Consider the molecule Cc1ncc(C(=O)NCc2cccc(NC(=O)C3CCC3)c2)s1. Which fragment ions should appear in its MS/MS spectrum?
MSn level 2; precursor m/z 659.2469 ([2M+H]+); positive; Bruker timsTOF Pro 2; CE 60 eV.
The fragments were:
106.0651 9%; 126.0009 5%; 160.0768 3%; 188.1080 100%
Ion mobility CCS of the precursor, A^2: 249.8
